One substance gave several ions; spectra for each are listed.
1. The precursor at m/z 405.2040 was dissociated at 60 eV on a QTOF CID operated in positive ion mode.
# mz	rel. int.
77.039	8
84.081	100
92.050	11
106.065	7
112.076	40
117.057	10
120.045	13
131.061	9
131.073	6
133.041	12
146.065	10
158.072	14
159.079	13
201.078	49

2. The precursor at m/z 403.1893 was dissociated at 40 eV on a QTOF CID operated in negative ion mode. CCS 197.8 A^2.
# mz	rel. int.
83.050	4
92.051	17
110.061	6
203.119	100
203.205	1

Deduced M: 404.1967 from 405.2040 as [M+H]+, 404.1966 from 403.1893 as [M-H]-.
Q: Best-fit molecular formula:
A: C22H24N6O2
Q: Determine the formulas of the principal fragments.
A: from the [M-H]- precursor, 203.119 C12H15N2O-; 110.061 C6H8NO-; 92.051 C6H6N-; 83.050 C5H7O-
Q: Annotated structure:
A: c1cnn(-c2cc(CNC(=O)N3CCCC(C(=O)Nc4ccccc4)C3)ccn2)c1
